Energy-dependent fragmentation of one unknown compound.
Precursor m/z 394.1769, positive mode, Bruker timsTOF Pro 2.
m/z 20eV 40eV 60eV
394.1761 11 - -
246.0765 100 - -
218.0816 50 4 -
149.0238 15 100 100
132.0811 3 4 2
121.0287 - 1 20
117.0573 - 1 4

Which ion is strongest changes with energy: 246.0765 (C13H12NO4+) at the low end, 149.0238 (C8H5O3+) at the high end.
Adduct	[M+H]+
Formula	C22H23N3O4
Smiles	O=C(NCc1ccc2c(c1)CNC2)C1CCCN1C(=O)c1ccc2c(c1)OCO2
